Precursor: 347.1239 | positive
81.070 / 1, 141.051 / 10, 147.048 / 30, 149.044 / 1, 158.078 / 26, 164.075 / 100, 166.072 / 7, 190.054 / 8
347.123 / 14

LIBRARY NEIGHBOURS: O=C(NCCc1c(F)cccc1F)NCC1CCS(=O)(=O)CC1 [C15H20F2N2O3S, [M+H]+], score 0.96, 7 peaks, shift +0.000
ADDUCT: [M+H]+
NEUTRAL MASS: 346.1163
FORMULA: C15H20F2N2O3S
RDBE: 6
SMILES: O=C(NCCc1ccc(F)c(F)c1)NCC1CCS(=O)(=O)CC1
INSTRUMENT: Bruker timsTOF Pro 2
COLLISION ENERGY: 20 eV
CCS: 172.0
